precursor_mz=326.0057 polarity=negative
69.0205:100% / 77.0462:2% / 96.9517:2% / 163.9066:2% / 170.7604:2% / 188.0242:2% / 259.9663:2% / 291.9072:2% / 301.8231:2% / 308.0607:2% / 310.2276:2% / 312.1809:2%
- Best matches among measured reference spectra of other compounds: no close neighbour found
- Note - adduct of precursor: [M-H]-
- Predicted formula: C11H11BrFN5O
- What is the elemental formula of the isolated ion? C11H10BrFN5O-
- Give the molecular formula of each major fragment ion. 69.0205 CHN4-
- Any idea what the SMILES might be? Cc1c(Br)cc(F)cc1C(=O)NCCn1cnnn1
- Instrument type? Bruker timsTOF Pro 2
- CE: 60 eV
- Collision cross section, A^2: 171.3
